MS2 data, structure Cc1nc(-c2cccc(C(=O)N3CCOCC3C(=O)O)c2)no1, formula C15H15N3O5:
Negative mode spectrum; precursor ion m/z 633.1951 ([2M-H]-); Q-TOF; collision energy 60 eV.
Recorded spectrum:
Large, over 30%:
203.046
Medium, 5 to 30%:
161.035; 83.025 [C3H3N2O-]; 230.095 [C12H12N3O2-]; 159.056 [C9H7N2O-]
